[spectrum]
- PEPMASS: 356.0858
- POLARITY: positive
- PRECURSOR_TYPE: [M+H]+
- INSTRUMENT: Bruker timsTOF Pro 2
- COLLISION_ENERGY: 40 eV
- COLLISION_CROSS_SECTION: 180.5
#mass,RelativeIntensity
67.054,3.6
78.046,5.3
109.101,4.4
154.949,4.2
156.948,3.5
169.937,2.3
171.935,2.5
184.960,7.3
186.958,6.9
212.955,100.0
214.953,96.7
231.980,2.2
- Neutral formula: C16H22BrNO3
- In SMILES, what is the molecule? c1cc(OC)c(Br)cc1C(=O)NCC(O)C1CCCCC1
